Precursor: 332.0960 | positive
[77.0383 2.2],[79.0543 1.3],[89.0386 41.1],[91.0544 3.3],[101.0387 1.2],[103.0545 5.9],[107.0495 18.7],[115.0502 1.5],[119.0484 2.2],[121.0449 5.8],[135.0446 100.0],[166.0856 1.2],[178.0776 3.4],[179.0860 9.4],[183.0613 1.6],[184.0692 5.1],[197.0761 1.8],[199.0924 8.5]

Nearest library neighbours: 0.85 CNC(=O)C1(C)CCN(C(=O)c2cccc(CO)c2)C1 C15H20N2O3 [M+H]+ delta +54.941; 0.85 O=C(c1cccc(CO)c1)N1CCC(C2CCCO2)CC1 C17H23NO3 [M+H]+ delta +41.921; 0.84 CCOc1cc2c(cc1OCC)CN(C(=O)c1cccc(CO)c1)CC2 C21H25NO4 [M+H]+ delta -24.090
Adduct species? [M+H]+
What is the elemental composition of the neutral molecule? C17H17NO4S
Moieties: amide, sulfone, alcohol, benzene ring
Structure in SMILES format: CN(C(=O)c1cccc(CO)c1)C1CS(=O)(=O)c2ccccc21
Instrument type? Bruker timsTOF Pro 2
Which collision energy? 40 eV
CCS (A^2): 174.7
